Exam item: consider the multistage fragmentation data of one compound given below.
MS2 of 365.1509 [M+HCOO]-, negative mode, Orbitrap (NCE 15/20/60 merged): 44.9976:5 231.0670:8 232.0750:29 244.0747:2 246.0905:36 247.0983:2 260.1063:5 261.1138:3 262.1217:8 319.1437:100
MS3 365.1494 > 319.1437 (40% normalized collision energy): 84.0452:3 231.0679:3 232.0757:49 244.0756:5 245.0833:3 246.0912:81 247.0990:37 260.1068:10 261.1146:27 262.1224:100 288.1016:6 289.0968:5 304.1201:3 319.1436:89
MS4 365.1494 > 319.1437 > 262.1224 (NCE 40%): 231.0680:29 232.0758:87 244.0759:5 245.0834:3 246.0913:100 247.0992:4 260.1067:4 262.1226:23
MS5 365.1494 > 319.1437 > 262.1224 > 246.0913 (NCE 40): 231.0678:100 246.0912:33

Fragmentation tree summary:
C21H21N2O4- -(CH2O2)-> C20H19N2O2- -(C2H3NO)-> C18H16NO- -(CH4)-> C17H12NO-
1. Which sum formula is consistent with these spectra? C20H20N2O2
2. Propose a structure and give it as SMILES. COc1cccc(-c2[nH]c3ccccc3c2C2CCC(=O)N2C)c1
